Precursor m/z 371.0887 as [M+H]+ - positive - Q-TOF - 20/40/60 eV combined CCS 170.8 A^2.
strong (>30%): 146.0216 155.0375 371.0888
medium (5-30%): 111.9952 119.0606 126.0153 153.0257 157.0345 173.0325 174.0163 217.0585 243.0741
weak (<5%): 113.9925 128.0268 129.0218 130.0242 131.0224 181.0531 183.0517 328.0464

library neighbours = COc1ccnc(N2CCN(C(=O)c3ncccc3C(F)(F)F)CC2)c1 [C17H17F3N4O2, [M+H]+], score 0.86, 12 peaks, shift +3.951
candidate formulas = C18H18Cl2F2N2 (-0.2 ppm), C11H11F5N6O3 (+0.4 ppm), C16H14ClF3N4O (+1.6 ppm), C9H17F3N2O10 (-5.7 ppm); 162 CHNOPSFCl formulas within 10 ppm
formula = C16H14ClF3N4O
precursor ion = C16H15ClF3N4O+
fragments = 173.0325 C7H4F3N2+; 155.0375 C7H8ClN2+; 146.0216 C6H3F3N+
smiles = O=C(c1ncccc1C(F)(F)F)N1CCN(c2ncccc2Cl)CC1
name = 1-(3-chloropyridin-2-yl)-4-[3-(trifluoromethyl)pyridine-2-carbonyl]piperazine
